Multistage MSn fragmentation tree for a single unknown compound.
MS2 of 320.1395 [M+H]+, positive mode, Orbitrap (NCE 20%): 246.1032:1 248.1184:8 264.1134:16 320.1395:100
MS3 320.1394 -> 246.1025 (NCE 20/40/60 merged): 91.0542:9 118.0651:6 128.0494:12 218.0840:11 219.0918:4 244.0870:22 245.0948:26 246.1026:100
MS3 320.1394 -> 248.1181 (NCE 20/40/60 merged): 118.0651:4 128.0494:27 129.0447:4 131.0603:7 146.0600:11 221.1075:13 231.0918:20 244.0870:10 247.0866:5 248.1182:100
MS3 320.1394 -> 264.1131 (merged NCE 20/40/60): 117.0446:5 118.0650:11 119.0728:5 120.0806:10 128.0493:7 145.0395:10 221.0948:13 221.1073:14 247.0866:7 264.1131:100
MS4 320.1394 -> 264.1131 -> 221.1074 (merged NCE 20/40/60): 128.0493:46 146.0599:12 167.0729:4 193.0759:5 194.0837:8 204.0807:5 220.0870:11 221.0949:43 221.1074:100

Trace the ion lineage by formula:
C19H18N3O2+ -(C3H6O2)-> C16H12N3+
C19H18N3O2+ -(C3H4O2)-> C16H14N3+
C19H18N3O2+ -(C3H4O)-> C16H14N3O+ -(CHNO)-> C15H13N2+
Question: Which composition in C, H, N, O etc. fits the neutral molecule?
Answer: C19H17N3O2
Question: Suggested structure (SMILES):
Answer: CCOC(=O)c1nc(N2CCc3ccccc32)c2ccccc2n1
